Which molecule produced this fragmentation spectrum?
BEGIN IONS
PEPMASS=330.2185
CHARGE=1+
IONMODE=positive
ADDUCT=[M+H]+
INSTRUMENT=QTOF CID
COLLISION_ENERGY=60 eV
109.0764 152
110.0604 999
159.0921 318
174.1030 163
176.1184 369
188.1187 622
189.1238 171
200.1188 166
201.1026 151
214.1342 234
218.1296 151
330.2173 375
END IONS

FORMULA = C19H27N3O2
GROUPS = alcohol, aniline nitrogen, piperidine, pyrimidine
SMILES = OC1CN(c2nc(C3CC3)nc3c2CCC3)CC2(CCOCC2)C1
